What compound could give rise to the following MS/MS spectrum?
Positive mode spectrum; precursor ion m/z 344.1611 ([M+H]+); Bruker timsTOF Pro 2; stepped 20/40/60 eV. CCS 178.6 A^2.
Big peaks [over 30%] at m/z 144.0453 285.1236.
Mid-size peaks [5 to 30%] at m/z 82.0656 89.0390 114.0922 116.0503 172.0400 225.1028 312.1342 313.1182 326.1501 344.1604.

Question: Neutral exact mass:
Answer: 343.1532
Question: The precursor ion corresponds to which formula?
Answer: C18H22N3O4+
Question: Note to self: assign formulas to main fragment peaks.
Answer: 285.1236 C16H17N2O3+, 144.0453 C9H6NO+, 114.0922 C6H12NO+
Question: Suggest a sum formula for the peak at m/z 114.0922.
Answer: C6H12NO+
Question: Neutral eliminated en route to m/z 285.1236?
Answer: C2H5NO
Question: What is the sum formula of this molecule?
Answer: C18H21N3O4
Question: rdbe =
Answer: 10
Question: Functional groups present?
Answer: amide; methoxy; benzene ring; pyridine; pyrrolidine
Question: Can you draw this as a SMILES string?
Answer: COCC1(C(=O)NC)CCCN1C(=O)c1cc(=O)c2ccccc2[nH]1
